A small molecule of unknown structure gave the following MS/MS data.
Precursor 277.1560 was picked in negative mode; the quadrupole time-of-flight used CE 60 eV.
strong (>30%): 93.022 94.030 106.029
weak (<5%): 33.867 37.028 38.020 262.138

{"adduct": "[M-H]-", "fragments": "106.029 C6H4NO-, 94.030 C5H4NO-, 93.022 C5H3NO-", "formula": "C15H22N2O3", "rdbe": "6", "groups": "amide, methoxy, pyridine", "smiles": "CCC1(CC)C(NC(=O)c2cncc(O)c2)CC1OC"}
